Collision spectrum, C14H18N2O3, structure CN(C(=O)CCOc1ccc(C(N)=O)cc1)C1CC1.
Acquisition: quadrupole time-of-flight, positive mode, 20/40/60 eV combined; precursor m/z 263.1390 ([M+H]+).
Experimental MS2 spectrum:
Ion m/z    int        Annotation
72.0811    1000       C4H10N+
126.0921   766        C7H12NO+
103.0185   182        C7H3O+
149.0606   163        C9H9O2+
107.0500   135        C7H7O+
98.0607    125        C5H8NO+
77.0391    117        C6H5+
75.0234    78         C6H3+
246.1133   69         C14H16NO3+
263.1402   56         C14H19N2O3+
121.0296   53         C7H5O2+
79.0545    46         C6H7+
147.0091   44
120.0452   38         C7H6NO+
175.0390   38         C10H7O3+
70.0655    33         C4H8N+
Ion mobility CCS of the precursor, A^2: 166.4
